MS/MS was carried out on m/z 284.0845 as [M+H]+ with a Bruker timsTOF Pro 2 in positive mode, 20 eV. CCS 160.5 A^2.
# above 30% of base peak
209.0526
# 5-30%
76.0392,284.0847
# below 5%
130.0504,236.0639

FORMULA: C12H11F2N3O3
GROUPS: amide; alcohol; benzene ring; aryl fluoride
SMILES: O=C(CO)NCCc1nc(-c2cc(F)cc(F)c2)no1
